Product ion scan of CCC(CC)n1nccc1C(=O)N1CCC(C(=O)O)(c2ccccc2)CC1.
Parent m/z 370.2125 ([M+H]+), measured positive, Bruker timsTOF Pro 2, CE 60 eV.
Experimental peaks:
#m/z	Intensity	Ion
95.0247	100	C4H3N2O+
115.0554	3	C9H7+
124.0516	3	C5H6N3O+
127.0549	4	C10H7+
128.0629	18	C10H8+
143.0865	8	C11H11+
CCS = 192.0
